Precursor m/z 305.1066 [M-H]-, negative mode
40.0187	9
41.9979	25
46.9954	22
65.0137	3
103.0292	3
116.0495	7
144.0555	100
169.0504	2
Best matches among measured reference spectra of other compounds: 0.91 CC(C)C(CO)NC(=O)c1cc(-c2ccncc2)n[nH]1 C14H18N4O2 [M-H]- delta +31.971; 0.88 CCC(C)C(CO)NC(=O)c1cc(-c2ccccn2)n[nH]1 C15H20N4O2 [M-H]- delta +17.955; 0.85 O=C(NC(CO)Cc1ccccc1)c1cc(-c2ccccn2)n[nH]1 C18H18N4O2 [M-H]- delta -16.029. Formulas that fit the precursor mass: C14H18N4O2S (-3.8 ppm), C12H17F3N4S (+4.2 ppm), C10H14N10S (+4.9 ppm); 23 CHNOPSFCl formulas within 5 ppm. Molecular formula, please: C14H18N4O2S. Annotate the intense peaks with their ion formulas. 144.0555 C8H6N3-; 46.9954 CH3S-; 41.9979 CNO-; 40.0187 C2H2N-. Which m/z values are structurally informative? 41.9979 = cyanate. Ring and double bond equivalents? 8. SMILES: CSCCC(CO)NC(=O)c1cc(-c2ccccn2)n[nH]1. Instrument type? Orbitrap ID-X. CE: NCE 60%.
